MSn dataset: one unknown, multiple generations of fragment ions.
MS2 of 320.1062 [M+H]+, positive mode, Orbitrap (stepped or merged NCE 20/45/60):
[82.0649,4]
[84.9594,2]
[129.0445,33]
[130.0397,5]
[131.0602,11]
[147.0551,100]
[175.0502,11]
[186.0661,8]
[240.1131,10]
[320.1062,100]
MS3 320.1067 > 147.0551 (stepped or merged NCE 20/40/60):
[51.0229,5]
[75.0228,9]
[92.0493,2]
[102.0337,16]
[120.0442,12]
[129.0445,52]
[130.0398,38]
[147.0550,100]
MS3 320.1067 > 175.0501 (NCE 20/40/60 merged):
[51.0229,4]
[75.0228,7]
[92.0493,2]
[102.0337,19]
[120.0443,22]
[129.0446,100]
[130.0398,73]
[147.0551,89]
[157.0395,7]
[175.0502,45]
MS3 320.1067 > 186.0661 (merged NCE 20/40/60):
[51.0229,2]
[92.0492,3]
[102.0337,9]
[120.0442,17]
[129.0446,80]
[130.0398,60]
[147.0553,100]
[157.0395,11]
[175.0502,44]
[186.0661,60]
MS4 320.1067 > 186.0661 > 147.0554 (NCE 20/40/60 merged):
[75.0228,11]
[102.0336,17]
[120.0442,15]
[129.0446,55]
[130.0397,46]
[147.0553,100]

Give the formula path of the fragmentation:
C15H18N3O3S+ -(C5H10O2S)-> C10H8N3O+ -(C2HN)-> C8H7N2O+
- Which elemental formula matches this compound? C15H17N3O3S
- Any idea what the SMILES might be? c12ccccc1nc(C(=O)N1CCC(S(C)(=O)=O)CC1)cn2
